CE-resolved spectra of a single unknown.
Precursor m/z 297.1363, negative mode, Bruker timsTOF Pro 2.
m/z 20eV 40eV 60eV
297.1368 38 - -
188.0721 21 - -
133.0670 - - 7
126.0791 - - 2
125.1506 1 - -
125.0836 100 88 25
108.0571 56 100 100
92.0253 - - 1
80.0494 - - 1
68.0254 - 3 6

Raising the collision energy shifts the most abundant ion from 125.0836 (C5H9N4-) to 108.0571 (C5H6N3-).
- Ion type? [M-H]-
- Key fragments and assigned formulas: 188.0721 C11H10NO2-, 125.0836 C5H9N4-, 108.0571 C5H6N3-
- What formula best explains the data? C16H18N4O2
- Any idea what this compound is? 2-(5-methyl-1-benzofuran-3-yl)-N-[2-(4H-1,2,4-triazol-3-yl)propan-2-yl]acetamide
- Structure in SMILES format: Cc1ccc2occ(CC(=O)NC(C)(C)c3nnc[nH]3)c2c1
